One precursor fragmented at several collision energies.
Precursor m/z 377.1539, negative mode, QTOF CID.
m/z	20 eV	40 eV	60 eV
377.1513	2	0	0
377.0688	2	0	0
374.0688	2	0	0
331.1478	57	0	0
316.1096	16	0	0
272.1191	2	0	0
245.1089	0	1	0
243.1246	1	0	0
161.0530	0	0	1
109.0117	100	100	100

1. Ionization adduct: [M+HCOO]-
2. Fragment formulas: 331.1478 C18H23N2O2S-; 109.0117 C6H5S-
3. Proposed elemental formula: C18H24N2O2S
4. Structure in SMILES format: O=C(NCCSc1ccccc1)C1CCCN(C(=O)C2CC2)C1
5. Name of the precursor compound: 1-cyclopropanecarbonyl-N-[2-(phenylsulfanyl)ethyl]piperidine-3-carboxamide
